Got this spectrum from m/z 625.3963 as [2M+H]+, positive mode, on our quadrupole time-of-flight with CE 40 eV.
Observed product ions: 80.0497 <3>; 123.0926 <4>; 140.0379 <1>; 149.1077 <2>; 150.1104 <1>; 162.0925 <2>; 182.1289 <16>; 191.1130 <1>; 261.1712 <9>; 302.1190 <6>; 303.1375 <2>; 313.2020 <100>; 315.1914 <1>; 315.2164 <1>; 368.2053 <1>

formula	C18H24N4O
smiles	C1CCC(c2cccnc2)N1C(=O)CC(C)c1c(C)n[nH]c1C
